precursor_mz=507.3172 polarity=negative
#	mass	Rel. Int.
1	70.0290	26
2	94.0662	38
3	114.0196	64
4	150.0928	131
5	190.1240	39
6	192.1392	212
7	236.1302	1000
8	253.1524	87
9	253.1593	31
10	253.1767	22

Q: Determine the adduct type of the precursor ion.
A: [2M-H]-
Q: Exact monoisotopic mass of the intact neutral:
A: 254.1630
Q: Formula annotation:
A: C13H22N2O3
Q: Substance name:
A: (2S)-2-amino-4-{3-methyl-2-azaspiro[4.4]nonan-2-yl}-4-oxobutanoic acid
Q: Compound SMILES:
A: CC1CC2(CCCC2)CN1C(=O)CC(N)C(=O)O
Q: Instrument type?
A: Bruker timsTOF Pro 2
Q: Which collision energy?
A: 60 eV
Q: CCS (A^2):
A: 220.8
